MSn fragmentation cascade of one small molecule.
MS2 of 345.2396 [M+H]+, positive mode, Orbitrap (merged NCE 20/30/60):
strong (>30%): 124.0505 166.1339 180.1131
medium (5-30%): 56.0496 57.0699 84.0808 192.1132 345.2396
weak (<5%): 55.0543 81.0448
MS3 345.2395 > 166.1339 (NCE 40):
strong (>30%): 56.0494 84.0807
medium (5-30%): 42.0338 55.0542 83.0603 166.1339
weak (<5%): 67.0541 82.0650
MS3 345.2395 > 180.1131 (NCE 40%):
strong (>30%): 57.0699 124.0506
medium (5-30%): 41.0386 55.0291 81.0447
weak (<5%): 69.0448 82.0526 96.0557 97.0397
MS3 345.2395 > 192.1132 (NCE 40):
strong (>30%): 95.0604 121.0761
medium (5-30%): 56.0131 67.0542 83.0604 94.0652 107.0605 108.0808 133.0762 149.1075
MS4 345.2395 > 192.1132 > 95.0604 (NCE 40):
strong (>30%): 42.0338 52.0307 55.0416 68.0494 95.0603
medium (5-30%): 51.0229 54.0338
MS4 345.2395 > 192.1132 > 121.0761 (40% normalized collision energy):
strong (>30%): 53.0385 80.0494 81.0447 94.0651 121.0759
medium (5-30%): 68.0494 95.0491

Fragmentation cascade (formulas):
C18H29N6O+ -(C9H13N3O)-> C9H16N3+
C18H29N6O+ -(C9H15N3)-> C9H14N3O+
C18H29N6O+ -(C8H15N3)-> C10H14N3O+ -(C5H7NO)-> C5H7N2+
C18H29N6O+ -(C8H15N3)-> C10H14N3O+ -(C3H5NO)-> C7H9N2+
1. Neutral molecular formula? C18H28N6O
2. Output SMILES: Cc1c(NC(=O)N2CCC(c3ccnn3C)CC2)cnn1CC(C)C
